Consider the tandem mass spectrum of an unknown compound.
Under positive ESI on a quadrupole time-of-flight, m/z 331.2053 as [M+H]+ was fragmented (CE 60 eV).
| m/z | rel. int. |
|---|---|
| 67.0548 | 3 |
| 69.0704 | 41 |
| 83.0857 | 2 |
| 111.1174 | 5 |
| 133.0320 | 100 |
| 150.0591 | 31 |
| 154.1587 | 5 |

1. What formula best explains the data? C16H30N2O3S
2. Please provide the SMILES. CC(NC1CC(C)(C)CC1C)C(=O)NCC1CCS(=O)(=O)C1
